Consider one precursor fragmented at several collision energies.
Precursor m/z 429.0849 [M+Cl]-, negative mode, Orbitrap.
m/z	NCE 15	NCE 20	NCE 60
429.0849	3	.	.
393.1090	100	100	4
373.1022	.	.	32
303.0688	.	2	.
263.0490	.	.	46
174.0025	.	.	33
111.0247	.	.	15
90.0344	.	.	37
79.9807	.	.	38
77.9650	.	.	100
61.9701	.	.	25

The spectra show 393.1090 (C19H19F2N2O3S-) as the strongest signal at low energy, with 77.9650 (NO2S-) taking its place at high energy.
Q: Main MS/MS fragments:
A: 393.1090 C19H19F2N2O3S-, 373.1022 C19H18FN2O3S-, 263.0490 C12H11N2O3S-, 90.0344 C6H4N-, 79.9807 H2NO2S-, 77.9650 NO2S-, 61.9701 NOS-
Q: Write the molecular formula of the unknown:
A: C19H20F2N2O3S
Q: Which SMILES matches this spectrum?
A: NS(=O)(=O)c1cc(C(=O)N2CCCCC2Cc2ccc(F)cc2)ccc1F
